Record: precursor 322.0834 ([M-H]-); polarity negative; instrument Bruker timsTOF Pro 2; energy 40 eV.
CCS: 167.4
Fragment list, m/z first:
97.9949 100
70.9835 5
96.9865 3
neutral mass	323.0904
candidate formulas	C15H15F2N3OS (+0.9 ppm), C14H17ClF3NO2 (+2.1 ppm), C13H20F2NO2PS (-4.2 ppm), C8H12F3N9S (+5.7 ppm); 67 CHNOPSFCl formulas within 10 ppm
formula	C15H15F2N3OS
fragments	97.9949 C3H2N2S-, 96.9865 C3HN2S-
smiles	O=C1C(Sc2ncc[nH]2)CCCN1Cc1ccc(F)cc1F
name	1-[(2,4-difluorophenyl)methyl]-3-(1H-imidazol-2-ylsulfanyl)piperidin-2-one
